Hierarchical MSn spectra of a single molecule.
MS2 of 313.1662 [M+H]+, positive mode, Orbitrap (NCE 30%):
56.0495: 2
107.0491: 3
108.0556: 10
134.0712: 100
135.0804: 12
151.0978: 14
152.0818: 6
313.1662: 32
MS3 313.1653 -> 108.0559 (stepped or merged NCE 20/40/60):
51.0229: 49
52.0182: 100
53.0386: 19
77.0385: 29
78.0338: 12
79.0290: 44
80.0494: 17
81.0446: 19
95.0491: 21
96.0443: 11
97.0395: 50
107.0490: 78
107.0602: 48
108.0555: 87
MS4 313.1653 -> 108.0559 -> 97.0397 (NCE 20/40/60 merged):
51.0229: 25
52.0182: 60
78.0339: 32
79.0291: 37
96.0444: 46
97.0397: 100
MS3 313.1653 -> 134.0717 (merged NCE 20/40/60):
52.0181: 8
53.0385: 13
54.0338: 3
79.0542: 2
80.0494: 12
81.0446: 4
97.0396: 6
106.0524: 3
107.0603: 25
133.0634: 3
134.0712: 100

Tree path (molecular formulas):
C17H21N4O2+ -(C12H15NO2)-> C5H6N3+
C17H21N4O2+ -(C10H13NO2)-> C7H8N3+
- Neutral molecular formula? C17H20N4O2
- SMILES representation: CCOc1ccc(CC(=O)NC2CN(c3cnccn3)C2)cc1
- Putative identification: 2-(4-ethoxyphenyl)-N-[1-(pyrazin-2-yl)azetidin-3-yl]acetamide
